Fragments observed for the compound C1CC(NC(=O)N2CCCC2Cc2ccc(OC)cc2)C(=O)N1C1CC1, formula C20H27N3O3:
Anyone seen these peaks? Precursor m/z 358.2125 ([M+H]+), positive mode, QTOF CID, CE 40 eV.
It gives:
strong (>30%): 121.065 218.118
medium (5-30%): 135.044 147.081 175.111 190.123 192.139 200.108
